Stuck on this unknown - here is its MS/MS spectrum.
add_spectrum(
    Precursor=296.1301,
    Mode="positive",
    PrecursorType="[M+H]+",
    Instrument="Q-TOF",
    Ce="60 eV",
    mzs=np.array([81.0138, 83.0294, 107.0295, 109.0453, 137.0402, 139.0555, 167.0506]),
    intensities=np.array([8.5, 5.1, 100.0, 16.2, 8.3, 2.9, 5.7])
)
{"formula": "C15H18FNO4", "smiles": "COCc1cc(C(=O)N2CCC(C)(C(=O)O)C2)ccc1F"}
